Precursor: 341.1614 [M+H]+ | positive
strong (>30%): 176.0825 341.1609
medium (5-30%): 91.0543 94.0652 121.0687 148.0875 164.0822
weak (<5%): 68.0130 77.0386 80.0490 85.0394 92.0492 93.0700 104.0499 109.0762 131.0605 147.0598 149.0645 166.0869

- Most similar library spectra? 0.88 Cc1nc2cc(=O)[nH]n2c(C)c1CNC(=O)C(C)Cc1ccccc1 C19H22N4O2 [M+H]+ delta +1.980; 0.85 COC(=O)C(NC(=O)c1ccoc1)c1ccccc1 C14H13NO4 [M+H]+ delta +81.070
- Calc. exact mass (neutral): 340.1535
- From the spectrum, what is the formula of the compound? C18H20N4O3
- Ion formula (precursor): C18H21N4O3+
- Substructure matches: amide, methoxy, benzene ring, pyrazole, pyrimidine
- Structure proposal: COc1ccccc1CC(=O)NCc1c(C)nc2cc(=O)[nH]n2c1C
- Instrument: Bruker timsTOF Pro 2
- Energy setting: stepped 20/40/60 eV
- CCS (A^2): 177.3
